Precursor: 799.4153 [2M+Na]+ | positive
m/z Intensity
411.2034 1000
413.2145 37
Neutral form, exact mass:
388.2111
What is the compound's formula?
C20H28N4O4
Which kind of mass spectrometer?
Bruker timsTOF Pro 2
Energy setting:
40 eV
Collision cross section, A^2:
285.6
